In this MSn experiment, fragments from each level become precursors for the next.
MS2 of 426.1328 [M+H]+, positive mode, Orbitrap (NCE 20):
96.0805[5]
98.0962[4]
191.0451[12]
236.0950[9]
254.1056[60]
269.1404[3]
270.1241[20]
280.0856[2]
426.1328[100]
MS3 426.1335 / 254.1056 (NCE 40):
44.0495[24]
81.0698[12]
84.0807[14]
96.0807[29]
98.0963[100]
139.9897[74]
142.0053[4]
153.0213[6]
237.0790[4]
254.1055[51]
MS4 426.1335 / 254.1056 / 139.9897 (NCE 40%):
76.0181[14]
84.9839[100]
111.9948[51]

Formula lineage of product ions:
C21H21ClN5O3+, minus C9H4N2O2 gives C12H17ClN3O+, minus C6H14N2 gives C6H3ClNO+
Which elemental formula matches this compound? C21H20ClN5O3. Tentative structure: O=C(NCC1CCCN(C(=O)c2n[nH]c3ccccc3c2=O)C1)c1ccncc1Cl.
